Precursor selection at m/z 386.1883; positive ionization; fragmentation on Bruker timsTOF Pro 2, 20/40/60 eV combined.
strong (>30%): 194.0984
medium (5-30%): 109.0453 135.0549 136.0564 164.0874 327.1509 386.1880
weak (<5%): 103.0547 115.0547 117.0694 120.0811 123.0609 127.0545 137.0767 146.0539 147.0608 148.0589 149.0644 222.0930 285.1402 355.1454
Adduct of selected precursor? [M+H]+
Neutral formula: C21H24FN3O3
Enter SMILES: CNC(=O)C(NC(=O)CN1CCOC(c2cccc(F)c2)C1)c1ccccc1
